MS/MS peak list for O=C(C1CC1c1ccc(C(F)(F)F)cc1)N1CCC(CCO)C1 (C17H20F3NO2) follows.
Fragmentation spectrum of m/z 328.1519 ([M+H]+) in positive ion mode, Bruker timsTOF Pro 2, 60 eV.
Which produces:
S [over 30%]: 115.0549; 116.0626 [C9H8+]; 127.0549; 144.0578; 145.0458; 164.0437 [C10H6F2+]; 165.0515 [C10H7F2+]; 193.0466; 195.0424 [C11H6F3+]. M [5 to 30%]: 77.0394; 79.0546 [C6H7+]; 98.0971 [C6H12N+]; 109.0451 [C7H6F+]; 116.1080 [C6H14NO+]; 126.0467 [C10H6+]; 159.0420 [C8H6F3+]; 175.0364; 183.0423 [C10H6F3+]; 185.0579 [C10H8F3+]; 223.0469.
